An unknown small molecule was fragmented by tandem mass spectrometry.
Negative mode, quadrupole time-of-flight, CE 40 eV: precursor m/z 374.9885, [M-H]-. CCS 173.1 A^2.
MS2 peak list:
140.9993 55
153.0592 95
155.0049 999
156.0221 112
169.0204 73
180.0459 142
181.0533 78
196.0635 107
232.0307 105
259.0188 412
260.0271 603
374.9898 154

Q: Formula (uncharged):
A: C13H13ClN2O5S2
Q: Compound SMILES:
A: COc1ccc(Cl)c(NS(=O)(=O)c2cccc(S(N)(=O)=O)c2)c1
